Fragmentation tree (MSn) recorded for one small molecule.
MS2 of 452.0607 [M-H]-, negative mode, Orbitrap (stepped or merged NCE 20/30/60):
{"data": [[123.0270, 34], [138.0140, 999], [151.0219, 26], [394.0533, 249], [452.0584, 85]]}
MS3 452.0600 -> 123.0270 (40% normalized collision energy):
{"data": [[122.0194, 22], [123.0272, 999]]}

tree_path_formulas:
C21H17F3NO3S2- -(C14H10F3NO3S)-> C7H7S-
- Suggest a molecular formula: C21H18F3NO3S2
- Class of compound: Phenoxyacetic acid derivatives
- Output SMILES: Cc1cc(SCc2sc(-c3ccc(C(F)(F)F)cc3)nc2C)ccc1OCC(=O)O
